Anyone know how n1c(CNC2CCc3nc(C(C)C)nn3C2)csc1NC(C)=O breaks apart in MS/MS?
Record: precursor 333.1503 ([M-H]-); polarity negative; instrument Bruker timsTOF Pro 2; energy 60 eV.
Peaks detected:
++, 5-30%	93.033 134.072 [C7H8N3-] 81.975 [C3NS-] 65.014 [C3HN2-] 119.050
+++, above 30% of base peak	83.025
